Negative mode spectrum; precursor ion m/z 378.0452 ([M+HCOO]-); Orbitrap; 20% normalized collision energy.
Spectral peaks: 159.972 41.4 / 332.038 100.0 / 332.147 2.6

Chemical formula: C13H17Cl2N3OS. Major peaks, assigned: 332.038 C13H16Cl2N3OS-. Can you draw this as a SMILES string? S=C(NCCN1CCOCC1)Nc1ccc(Cl)c(Cl)c1.
